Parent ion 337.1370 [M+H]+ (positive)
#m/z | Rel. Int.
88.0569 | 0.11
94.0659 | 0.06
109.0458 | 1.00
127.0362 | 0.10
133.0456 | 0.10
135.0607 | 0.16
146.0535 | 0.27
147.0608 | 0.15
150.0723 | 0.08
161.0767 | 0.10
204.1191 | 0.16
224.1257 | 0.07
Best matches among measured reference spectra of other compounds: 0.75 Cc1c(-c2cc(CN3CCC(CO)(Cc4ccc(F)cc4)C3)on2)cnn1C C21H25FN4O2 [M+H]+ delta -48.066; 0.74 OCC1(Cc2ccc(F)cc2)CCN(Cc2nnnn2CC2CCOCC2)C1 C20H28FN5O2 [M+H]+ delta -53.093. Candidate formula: C17H18F2N2O3. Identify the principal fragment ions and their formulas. 224.1257 C13H16F2N+; 147.0608 C10H8F+; 135.0607 C9H8F+; 127.0362 C7H5F2+. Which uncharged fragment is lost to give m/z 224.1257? C4H3NO3. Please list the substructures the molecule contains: carboxylic acid, tertiary amine, benzene ring, piperidine, aryl fluoride. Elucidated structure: O=C(O)c1coc(CN2CCC(C(F)c3ccccc3F)CC2)n1. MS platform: Bruker timsTOF Pro 2. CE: 60 eV. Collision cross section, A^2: 180.5.
